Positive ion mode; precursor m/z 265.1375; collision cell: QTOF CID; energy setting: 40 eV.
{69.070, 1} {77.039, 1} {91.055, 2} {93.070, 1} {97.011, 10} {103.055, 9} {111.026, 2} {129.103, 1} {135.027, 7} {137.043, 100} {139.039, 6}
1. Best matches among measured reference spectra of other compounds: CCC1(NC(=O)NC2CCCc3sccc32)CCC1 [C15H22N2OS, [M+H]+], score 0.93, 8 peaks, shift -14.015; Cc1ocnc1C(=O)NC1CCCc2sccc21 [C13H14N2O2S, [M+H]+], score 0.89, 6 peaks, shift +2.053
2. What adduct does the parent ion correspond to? [M+H]+
3. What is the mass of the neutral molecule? 264.1296
4. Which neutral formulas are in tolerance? C11H21FN2O2S (-2.1 ppm), C14H20N2OS (+2.2 ppm), C12H25O2PS (-4.0 ppm), C19H17F (-4.6 ppm), C7H17FN8S (+8.1 ppm); 16 CHNOPSFCl formulas within 10 ppm
5. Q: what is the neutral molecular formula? C14H20N2OS
6. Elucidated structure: CC1(NC(=O)NC2CCCc3sccc32)CCC1
7. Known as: 3-(1-methylcyclobutyl)-1-(4,5,6,7-tetrahydro-1-benzothiophen-4-yl)urea
